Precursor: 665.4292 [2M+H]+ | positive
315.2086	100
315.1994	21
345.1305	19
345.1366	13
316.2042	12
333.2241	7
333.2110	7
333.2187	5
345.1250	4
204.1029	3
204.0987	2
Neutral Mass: 332.2100
Formula: C19H28N2O3
Fragments: 333.2187 C19H29N2O3+; 315.2086 C19H27N2O2+; 204.1029 C12H14NO2+
Smiles: CN(CC1(O)CCCC1)C(=O)c1ccc(C(=O)NC(C)(C)C)cc1
Instrument: Bruker timsTOF Pro 2
Collision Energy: 40 eV
Ccs: 265.0
